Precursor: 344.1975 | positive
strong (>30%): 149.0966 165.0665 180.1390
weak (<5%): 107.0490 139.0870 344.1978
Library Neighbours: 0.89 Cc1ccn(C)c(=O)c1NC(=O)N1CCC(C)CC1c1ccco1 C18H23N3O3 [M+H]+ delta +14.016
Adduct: [M+H]+
Candidate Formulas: C10H27FN7O3P (+1.5 ppm), C19H25N3O3 (+1.8 ppm), C13H30ClN3O5 (+8.2 ppm); 40 CHNOPSFCl formulas within 10 ppm
Formula: C19H25N3O3
Fragments: 180.1390 C11H18NO+; 165.0665 C8H9N2O2+; 149.0966 C10H13O+
Smiles: Cc1ccn(C)c(=O)c1NC(=O)N(C)Cc1cccc(OC(C)C)c1
Instrument: Bruker timsTOF Pro 2
Collision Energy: 20 eV
Ccs: 182.8
